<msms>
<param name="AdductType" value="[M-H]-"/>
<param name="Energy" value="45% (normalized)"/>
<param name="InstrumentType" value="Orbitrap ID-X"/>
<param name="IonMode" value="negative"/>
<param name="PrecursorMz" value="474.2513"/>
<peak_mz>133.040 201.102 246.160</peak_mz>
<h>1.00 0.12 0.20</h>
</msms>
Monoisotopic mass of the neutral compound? 475.2583. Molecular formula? C27H33N5O3. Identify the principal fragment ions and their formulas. 246.160 C14H20N3O-; 201.102 C12H13N2O-; 133.040 C7H5N2O-. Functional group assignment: amide; tertiary amine; benzene ring; piperidine. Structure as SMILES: O=C(CN1CCCCCC1)Nc1cccc(NC(=O)C2CCN(c3nc4ccccc4o3)CC2)c1.
